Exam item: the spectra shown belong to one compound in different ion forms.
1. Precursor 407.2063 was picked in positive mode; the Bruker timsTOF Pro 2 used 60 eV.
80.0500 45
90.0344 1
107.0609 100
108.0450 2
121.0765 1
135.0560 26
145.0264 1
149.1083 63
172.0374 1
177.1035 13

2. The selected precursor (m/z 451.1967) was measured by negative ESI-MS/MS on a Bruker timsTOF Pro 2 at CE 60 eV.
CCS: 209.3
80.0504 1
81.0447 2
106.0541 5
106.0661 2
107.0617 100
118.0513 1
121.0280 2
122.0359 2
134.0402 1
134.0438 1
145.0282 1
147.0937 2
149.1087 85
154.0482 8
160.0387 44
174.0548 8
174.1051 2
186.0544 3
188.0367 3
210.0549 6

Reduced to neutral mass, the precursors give 406.1990 from 407.2063 as [M+H]+; 406.1985 from 451.1967 as [M+HCOO]-.
Question: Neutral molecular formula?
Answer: C21H25F3N4O
Question: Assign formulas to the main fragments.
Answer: from the [M+HCOO]- precursor, 174.0548 C8H7F3N-; 160.0387 C7H5F3N-; 149.1087 C9H13N2-; 107.0617 C6H7N2-; 106.0541 C6H6N2-
Question: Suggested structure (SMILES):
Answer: CCCn1ncc(C(=O)NC2CCN(c3ccc(C(F)(F)F)cc3)C2)c1C1CC1
